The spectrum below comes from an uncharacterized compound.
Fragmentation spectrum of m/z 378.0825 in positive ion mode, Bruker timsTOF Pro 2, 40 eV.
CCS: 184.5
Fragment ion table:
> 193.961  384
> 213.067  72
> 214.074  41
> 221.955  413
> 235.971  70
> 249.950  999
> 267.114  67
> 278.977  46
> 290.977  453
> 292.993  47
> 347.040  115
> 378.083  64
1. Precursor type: [M+H]+
2. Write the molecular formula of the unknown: C17H20BrN3O2
3. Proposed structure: CNCC1CCCN(C(=O)c2cc(O)nc3ccc(Br)cc23)C1
